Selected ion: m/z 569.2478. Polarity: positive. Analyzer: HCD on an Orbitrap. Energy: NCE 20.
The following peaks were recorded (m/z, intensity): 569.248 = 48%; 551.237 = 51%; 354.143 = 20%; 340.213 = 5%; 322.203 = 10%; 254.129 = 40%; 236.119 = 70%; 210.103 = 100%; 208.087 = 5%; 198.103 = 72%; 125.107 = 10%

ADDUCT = [M+H]+
FORMULA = C29H31F3N6O3
NEUTRAL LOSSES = H2O (water) to 551.237
SMILES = O=C(NCC(=O)N1CCC(NC2CCC(O)(c3ccc(-c4ncccn4)cn3)CC2)C1)c1cccc(C(F)(F)F)c1
